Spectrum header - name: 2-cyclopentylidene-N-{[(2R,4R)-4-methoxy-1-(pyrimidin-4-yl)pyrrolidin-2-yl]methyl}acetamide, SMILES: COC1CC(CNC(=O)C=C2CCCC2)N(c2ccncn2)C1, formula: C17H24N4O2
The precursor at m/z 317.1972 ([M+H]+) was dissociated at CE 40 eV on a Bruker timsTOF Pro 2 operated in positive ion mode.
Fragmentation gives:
Ion m/z, Abund [%], ion
79.0543, 16, C6H7+
81.0699, 40, C6H9+
109.0651, 100, C7H9O+
137.0588, 8, C8H9O2+
152.0823, 11, C7H10N3O+
160.0870, 31, C9H10N3+
192.1135, 51, C10H14N3O+
209.1399, 66, C10H17N4O+
CCS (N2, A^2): 183.7
